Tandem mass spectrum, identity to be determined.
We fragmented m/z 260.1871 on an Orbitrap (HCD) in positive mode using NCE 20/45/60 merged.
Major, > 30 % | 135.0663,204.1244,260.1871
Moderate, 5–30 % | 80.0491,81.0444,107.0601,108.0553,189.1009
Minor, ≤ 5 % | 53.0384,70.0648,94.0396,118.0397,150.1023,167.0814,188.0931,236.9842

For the [M+H]+ case the neutral comes to 260.1871 - 1.0073 = 259.1798 Da.
2 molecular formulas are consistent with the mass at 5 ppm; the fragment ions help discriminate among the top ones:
C14H21N5 +0.5 ppm, 98%
C11H22FN5O -3.9 ppm, 10%
Best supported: C14H21N5, mass error +0.5 ppm, RDBE 7.
Fragment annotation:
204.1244 C10H14N5+, loss of butene (C4H8)
189.1009 C9H11N5+, loss of C5H11
188.0931 C9H10N5+, loss of C5H12
107.0601 C6H7N2+, loss of C8H15N3
81.0444 C4H5N2+, loss of C10H17N3
So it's n1cc(Nc2ccnc(C(C)C)n2)cn1C(C)(C)C, which fits C14H21N5.
